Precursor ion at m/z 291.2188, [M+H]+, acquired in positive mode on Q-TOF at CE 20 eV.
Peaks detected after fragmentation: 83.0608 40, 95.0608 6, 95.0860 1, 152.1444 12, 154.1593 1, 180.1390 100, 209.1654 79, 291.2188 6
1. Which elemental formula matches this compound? C16H26N4O
2. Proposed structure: Cn1cc(CNC(=O)N2CCCC3(CCCCC3)C2)cn1
